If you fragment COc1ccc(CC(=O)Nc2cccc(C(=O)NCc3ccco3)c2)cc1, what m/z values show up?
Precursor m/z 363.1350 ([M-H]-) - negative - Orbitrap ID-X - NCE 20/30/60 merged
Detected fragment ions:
# major, above 30% of base peak
241.061 [C13H9N2O3-] 363.134 [C21H19N2O4-]
# moderate, 5-30%
106.042 [C7H6O-] 41.998 [CNO-] 92.050 [C6H6N-] 215.082 [C12H11N2O2-]
# minor, below 5%
161.035 [C8H5N2O2-] 147.044 [C9H7O2-] 135.056 [C7H7N2O-] 132.021 [C8H4O2-] 118.029 [C7H4NO-]
